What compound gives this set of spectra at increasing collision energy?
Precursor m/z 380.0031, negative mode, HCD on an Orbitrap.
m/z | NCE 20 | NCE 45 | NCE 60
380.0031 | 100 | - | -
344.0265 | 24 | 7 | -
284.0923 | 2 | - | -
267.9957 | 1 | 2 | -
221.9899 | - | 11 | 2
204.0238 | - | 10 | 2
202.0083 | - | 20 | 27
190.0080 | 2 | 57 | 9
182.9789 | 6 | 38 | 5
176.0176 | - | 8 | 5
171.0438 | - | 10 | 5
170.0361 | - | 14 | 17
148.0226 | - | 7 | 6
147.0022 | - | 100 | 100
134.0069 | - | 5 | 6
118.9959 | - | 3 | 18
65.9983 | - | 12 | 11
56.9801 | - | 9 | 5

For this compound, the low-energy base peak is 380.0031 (C16H12Cl2N3O2S-) and the high-energy base peak is 147.0022 (C7H3N2S-).
{"adduct": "[M-H]-", "formula": "C16H13Cl2N3O2S", "smiles": "O=C(NCC(O)c1cccc(Cl)c1)c1cn[nH]c1-c1ccc(Cl)s1"}
